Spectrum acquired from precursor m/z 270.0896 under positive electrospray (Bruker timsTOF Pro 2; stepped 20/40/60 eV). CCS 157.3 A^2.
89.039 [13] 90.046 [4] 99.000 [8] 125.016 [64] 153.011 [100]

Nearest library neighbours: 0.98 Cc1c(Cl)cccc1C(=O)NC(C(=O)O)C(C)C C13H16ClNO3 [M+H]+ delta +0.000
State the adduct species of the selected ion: [M+H]+
Formulas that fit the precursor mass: C13H16ClNO3 (+1.7 ppm), C9H14F3N3OS (+5.0 ppm), C11H13ClFN5 (-7.5 ppm), C8H16FN3O4S (-8.3 ppm); 24 CHNOPSFCl formulas within 10 ppm
Anyone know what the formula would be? C13H16ClNO3
Elemental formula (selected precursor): C13H17ClNO3+
Fragment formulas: 153.011 C8H6ClO+, 125.016 C7H6Cl+, 89.039 C7H5+
SMILES: Cc1c(Cl)cccc1C(=O)N(CC(=O)O)C(C)C
